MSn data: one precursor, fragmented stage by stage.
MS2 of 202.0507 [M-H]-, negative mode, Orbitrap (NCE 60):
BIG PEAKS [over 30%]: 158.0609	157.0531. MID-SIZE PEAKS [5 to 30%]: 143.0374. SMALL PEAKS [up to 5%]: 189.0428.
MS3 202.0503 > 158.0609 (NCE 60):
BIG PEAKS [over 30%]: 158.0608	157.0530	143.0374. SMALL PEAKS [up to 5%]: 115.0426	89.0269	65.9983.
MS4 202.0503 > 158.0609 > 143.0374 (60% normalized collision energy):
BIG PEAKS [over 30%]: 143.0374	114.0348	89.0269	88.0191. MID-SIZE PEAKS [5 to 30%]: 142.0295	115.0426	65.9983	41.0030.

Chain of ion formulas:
C11H8NO3- -(CO2)-> C10H8NO- -(CH3)-> C9H5NO-
Formula: C11H9NO3
Name: 4-hydroxy-8-methylquinoline-3-carboxylic acid
Smiles: O=C(O)c1c[nH]c2c(C)cccc2c1=O
